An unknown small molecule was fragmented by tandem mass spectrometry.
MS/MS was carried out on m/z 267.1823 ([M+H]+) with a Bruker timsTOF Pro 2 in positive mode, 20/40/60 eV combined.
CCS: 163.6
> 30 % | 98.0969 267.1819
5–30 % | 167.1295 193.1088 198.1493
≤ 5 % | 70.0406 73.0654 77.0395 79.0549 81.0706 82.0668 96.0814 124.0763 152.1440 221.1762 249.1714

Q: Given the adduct [M+H]+, what is the neutral mass? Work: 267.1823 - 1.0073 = 266.1750 Da.
Got 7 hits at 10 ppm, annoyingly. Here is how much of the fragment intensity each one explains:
C10H23FN4O3 -1.5 ppm, 58%
C13H22N4O2 +2.8 ppm, 100%
C11H27N2O3P -3.4 ppm, 85%
C8H23ClN8 +6.0 ppm, 66%
Fragments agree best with C13H22N4O2, which has 5 rings plus double bonds and a +2.8 ppm error.
Candidate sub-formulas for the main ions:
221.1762 C12H21N4+, loss of CH2O2
198.1493 C11H20NO2+, loss of C2H3N3
193.1088 C9H13N4O+, loss of C4H10O
167.1295 C8H15N4+, loss of C5H8O2
98.0969 C6H12N+, loss of C7H11N3O2
81.0706 C6H9+, loss of C7H14N4O2
79.0549 C6H7+, loss of C7H16N4O2
Bond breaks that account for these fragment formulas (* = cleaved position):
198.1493 *CC1CCN(C(=O)C(O)C(C)C)CC1
193.1088 *C(=O)N1CCC(Cn2cncn2)CC1
167.1295 *N1CCC(Cn2cncn2)CC1
98.0969 *CC1CCN(*)CC1
Spectrum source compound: CC(C)C(O)C(=O)N1CCC(Cn2cncn2)CC1, C13H22N4O2.
